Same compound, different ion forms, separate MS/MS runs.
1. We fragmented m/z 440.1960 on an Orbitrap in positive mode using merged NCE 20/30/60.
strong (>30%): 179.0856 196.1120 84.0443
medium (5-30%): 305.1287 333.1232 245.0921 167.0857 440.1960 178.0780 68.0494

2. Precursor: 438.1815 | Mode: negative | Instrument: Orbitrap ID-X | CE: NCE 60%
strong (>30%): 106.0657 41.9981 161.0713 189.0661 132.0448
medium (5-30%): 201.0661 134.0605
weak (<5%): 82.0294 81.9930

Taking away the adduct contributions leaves 439.1887 from 440.1960 as [M+H]+; 439.1888 from 438.1815 as [M-H]-.
Elemental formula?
C27H25N3O3
Fragmentation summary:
from the [M-H]- precursor, 189.0661 C10H9N2O2-; 161.0713 C9H9N2O-; 132.0448 C8H6NO-; 106.0657 C7H8N-; 41.9981 CNO-
Compound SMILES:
Cc1cccc(N2C(=O)NC(CCC(=O)N3Cc4ccccc4-c4ccccc4C3)C2=O)c1
